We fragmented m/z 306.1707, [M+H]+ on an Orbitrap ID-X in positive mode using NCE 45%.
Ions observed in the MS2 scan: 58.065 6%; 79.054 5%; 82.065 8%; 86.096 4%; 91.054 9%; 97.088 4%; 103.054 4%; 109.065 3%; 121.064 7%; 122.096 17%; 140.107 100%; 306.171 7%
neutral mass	305.1627
precursor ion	C17H24NO4+
fragments	140.107 C8H14NO+, 122.096 C8H12N+, 121.064 C8H9O+, 103.054 C8H7+, 91.054 C7H7+, 82.065 C5H8N+, 79.054 C6H7+, 58.065 C3H8N+
diagnostic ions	91.054 = benzyl/tropylium
formula	C17H23NO4
rdbe	7
class	Alkaloids and derivatives / Tropane alkaloids
np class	Alkaloids > Ornithine alkaloids > Tropane alkaloids
groups	ester; alcohol; tertiary amine; benzene ring; piperidine; pyrrolidine
smiles	CN1C2CC(OC(=O)C(CO)c3ccccc3)CC1C(O)C2
name	anisodamine
